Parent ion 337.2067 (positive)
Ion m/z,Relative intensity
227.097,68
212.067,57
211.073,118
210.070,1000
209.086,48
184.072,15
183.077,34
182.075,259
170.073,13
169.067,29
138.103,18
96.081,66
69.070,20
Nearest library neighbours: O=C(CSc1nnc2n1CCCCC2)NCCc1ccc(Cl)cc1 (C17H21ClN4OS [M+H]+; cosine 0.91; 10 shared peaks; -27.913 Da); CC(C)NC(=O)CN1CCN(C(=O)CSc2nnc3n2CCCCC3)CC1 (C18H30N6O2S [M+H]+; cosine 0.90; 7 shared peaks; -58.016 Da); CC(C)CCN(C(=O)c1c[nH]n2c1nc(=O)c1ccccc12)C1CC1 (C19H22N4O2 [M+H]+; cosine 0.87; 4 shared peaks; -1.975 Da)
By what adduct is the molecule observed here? [M+H]+
Write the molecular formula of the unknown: C17H28N4OS
The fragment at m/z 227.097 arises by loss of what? C8H14
What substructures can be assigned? amide; thioether; long alkyl chain
Structure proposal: C1CCCCCC(NC(=O)CSc2nnc3n2CCCCC3)C1
Instrument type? Bruker timsTOF Pro 2
CE: 40 eV
CCS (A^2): 190.7
